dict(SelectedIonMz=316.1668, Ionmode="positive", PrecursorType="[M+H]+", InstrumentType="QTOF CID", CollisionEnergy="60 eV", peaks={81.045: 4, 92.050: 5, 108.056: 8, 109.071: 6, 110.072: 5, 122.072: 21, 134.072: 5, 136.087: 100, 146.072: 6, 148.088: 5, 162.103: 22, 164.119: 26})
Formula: C17H21N3O3
Groups: ester; methoxy; benzene ring
Name: methyl 3-(2-phenoxyethyl)-5H,6H,7H,8H,9H-[1,2,4]triazolo[4,3-a]azepine-7-carboxylate
Smiles: COC(=O)C1CCc2nnc(CCOc3ccccc3)n2CC1
